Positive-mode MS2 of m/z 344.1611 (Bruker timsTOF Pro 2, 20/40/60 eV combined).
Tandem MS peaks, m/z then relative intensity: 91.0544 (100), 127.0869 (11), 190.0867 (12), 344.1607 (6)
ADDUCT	[M+H]+
NEUTRAL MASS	343.1532
PRECURSOR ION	C18H22N3O4+
FRAGMENTS	190.0867 C11H12NO2+, 127.0869 C6H11N2O+, 91.0544 C7H7+
DIAGNOSTIC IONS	91.0544 = benzyl/tropylium
FORMULA	C18H21N3O4
RDBE	10
GROUPS	amide; lactam; benzene ring; morpholine
SMILES	Cc1cc(CN(C)C(=O)C2COCC(=O)N2Cc2ccccc2)no1
NAME	4-benzyl-N-methyl-N-[(5-methyl-1,2-oxazol-3-yl)methyl]-5-oxomorpholine-3-carboxamide
